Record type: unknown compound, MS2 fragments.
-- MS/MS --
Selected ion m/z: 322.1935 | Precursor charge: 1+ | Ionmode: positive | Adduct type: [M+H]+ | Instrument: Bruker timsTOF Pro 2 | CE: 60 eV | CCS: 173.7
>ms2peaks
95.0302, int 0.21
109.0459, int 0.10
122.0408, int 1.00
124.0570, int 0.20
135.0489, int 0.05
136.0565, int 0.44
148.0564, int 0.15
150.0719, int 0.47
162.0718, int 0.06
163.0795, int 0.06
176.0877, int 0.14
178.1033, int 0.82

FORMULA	C17H24FN3O2
SMILES	CC1(NC(=O)NC2CCCN(c3ccccc3F)C2)CCOC1
